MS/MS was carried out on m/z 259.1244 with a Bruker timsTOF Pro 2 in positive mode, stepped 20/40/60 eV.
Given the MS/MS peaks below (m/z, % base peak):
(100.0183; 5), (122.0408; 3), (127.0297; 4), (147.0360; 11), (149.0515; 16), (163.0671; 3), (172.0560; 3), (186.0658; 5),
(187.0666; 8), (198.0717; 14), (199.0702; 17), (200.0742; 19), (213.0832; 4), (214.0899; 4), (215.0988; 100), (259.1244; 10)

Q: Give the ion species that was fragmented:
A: [M+H-NH3]+
Q: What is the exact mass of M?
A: 275.1434
Q: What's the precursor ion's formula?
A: C15H16FN2O+
Q: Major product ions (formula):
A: 215.0988 C13H12FN2+; 200.0742 C12H9FN2+; 149.0515 C8H6FN2+
Q: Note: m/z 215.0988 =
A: C13H12FN2+
Q: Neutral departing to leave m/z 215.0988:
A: C2H4O
Q: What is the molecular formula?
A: C15H18FN3O
Q: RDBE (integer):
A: 8
Q: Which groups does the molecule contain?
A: amide, aniline nitrogen, nitrile, benzene ring, aryl fluoride
Q: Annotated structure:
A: N#Cc1c(F)cccc1N1CCCC(CC(N)=O)CC1
